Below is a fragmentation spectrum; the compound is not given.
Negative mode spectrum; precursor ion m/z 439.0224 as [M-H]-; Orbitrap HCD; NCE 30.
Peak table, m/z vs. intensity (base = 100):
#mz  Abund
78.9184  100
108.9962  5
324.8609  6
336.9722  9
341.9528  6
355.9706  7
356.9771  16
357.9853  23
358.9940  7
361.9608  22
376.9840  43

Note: [M-H]- assumed; M = 439.0224 + 1.0073 = 440.0297 Da.
The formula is C17H15BrF2N4O3 (+0.3 ppm, RDBE 11).
Key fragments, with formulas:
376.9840 C15H8BrF2N4O-, loss of C2H6O2
358.9940 C15H9BrFN4O-, loss of C2H5FO2
336.9722 C15H6BrN4O-, loss of C2H8F2O2
78.9184 Br-, loss of C17H14F2N4O3; bromide
Identified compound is Binimetinib; C17H15BrF2N4O3; Cn1cnc2c(F)c(Nc3ccc(Br)cc3F)c(C(=O)NOCCO)cc21
Isomers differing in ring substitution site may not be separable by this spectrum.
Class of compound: Benzene and substituted derivatives / Benzoic acids and derivatives
